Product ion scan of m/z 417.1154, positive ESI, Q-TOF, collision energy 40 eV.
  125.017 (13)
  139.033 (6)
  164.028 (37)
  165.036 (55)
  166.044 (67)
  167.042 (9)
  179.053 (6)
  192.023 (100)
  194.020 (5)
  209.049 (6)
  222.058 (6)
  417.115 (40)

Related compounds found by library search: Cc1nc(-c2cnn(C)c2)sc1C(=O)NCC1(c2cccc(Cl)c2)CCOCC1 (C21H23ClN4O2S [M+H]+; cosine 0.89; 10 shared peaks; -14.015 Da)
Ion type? [M+H]+
Formulas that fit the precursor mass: C20H21ClN4O2S (+1.8 ppm), C14H25F5O4S2 (-8.0 ppm), C12H26Cl2F3N4O2P (-9.9 ppm); 237 CHNOPSFCl formulas within 10 ppm
Chemical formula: C20H21ClN4O2S
Which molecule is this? N-{[4-(3-chlorophenyl)oxan-4-yl]methyl}-2-(1-methyl-1H-pyrazol-4-yl)-1,3-thiazole-5-carboxamide
Which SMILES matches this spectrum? Cn1cc(-c2ncc(C(=O)NCC3(c4cccc(Cl)c4)CCOCC3)s2)cn1
